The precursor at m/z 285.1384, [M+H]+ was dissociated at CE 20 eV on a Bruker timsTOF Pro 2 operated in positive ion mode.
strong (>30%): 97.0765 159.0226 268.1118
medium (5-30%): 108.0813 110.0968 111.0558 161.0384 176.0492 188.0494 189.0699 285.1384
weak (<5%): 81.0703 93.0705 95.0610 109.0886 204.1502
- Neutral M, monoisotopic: 284.1307
- Parent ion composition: C12H21N4O2S+
- Exercise: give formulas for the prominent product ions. 268.1118 C12H18N3O2S+, 159.0226 C5H7N2O2S+, 97.0765 C5H9N2+
- Note: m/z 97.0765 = C5H9N2+
- Neutral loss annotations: H3N (ammonia) to 268.1118
- Suggest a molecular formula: C12H20N4O2S
- Sum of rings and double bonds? 5
- Predicted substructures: primary amine, sulfonamide, pyrrolidine, pyrazole
- SMILES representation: Cc1cnn(C)c1S(=O)(=O)N1CC(N)C2(CCC2)C1
